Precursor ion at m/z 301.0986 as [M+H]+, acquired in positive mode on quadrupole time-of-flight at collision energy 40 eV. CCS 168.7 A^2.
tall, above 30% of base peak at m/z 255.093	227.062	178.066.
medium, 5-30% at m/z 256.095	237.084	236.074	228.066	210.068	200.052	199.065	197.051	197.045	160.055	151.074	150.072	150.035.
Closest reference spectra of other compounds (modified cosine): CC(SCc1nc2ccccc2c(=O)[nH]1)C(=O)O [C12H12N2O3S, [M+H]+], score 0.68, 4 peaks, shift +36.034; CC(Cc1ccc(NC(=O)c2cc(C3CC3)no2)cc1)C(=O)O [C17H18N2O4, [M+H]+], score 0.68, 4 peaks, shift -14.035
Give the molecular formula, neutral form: C16H13FN2O3
State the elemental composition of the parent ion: C16H14FN2O3+
IHD? 11
Tentative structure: O=C(O)c1ccc(C(=O)N2CCCc3cc(F)ccc32)cn1
